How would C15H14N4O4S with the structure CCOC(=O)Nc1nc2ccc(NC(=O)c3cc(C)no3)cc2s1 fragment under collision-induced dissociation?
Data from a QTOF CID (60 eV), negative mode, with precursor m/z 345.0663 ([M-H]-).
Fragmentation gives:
113.035 (80, C4H5N2O2-), 129.033 (32), 135.001 (196), 162.013 (278, C7H4N3S-), 163.022 (28), 186.015 (112), 187.992 (83, C8H2N3OS-), 190.008 (999, C8H4N3OS-), 190.991 (110, C8H3N2O2S-), 214.008 (36, C10H4N3OS-), 215.988 (32, C9H2N3O2S-), 246.040 (39)
